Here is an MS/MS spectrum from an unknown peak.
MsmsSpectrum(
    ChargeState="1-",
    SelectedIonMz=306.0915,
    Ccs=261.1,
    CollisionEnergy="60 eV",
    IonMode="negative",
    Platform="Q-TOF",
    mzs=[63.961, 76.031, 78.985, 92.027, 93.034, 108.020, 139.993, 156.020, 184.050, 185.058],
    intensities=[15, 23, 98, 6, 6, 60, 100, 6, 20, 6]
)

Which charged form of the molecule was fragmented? [M-H]-. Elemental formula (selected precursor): C14H16N3O3S-. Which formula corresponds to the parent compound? C14H17N3O3S. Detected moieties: amide, benzene ring, pyrazole. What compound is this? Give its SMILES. CC(C)n1ccc(NC(=O)c2ccc(S(C)(=O)=O)cc2)n1. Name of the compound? 4-methanesulfonyl-N-[1-(propan-2-yl)-1H-pyrazol-3-yl]benzamide.
